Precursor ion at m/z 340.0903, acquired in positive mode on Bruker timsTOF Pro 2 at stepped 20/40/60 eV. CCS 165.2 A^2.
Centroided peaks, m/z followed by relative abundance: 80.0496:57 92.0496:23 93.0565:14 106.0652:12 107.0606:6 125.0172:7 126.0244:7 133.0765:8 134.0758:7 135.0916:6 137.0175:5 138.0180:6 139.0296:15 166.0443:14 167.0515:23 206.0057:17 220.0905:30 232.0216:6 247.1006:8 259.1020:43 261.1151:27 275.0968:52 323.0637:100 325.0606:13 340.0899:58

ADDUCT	[M+H]+
FORMULA	C13H17N5O2S2
GROUPS	tertiary amine, aniline nitrogen, sulfonamide, pyridine, piperazine, thiazole
SMILES	N1(c2ncc(S(N)(=O)=O)s2)CCN(Cc2ccncc2)CC1
